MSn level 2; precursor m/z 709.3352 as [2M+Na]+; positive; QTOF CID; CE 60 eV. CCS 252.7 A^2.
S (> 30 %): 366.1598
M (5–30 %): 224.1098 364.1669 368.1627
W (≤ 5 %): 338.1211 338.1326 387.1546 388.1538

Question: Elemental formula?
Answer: C19H25N3OS
Question: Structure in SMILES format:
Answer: s1cc(C)nc1C(C)(C)NCC(=O)NC1(c2ccccc2)CCC1
